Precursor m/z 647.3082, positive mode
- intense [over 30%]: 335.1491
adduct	[2M+Na]+
formula	C17H20N4O2
instrument	Bruker timsTOF Pro 2
collision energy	60 eV
ccs	253.3
